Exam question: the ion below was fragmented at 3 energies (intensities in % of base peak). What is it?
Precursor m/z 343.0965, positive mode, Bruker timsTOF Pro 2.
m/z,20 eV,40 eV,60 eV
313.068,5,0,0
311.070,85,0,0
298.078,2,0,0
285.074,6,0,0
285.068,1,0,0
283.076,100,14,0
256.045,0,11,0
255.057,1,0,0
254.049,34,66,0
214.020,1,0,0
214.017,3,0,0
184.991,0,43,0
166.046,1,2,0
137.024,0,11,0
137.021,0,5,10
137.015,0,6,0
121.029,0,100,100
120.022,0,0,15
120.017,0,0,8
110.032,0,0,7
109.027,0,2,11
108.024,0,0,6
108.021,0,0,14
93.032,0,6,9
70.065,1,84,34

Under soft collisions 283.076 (C12H15N2O4S+) leads; under hard collisions 121.029 (C7H5O2+) leads.
Adduct	[M+H]+
Formula	C14H18N2O6S
Name	methyl 2-(carbamoylmethoxy)-5-(pyrrolidine-1-sulfonyl)benzoate
Smiles	c1cc(OCC(N)=O)c(C(=O)OC)cc1S(=O)(=O)N1CCCC1
